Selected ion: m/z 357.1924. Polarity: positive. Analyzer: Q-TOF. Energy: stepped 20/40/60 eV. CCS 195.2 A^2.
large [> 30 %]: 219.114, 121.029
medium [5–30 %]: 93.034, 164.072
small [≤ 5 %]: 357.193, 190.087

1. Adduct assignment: [M+H]+
2. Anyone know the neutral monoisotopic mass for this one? 356.1848
3. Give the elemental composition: C19H24N4O3
4. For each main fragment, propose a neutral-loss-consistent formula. 219.114 C12H15N2O2+; 164.072 C9H10NO2+; 121.029 C7H5O2+; 93.034 C6H5O+
5. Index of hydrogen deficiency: 10
6. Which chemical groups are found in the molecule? amide; phenol; tertiary amine; benzene ring; piperazine
7. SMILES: O=C(c1cccc(O)c1)N1CCN(Cc2nc(C3CCCC3)no2)CC1
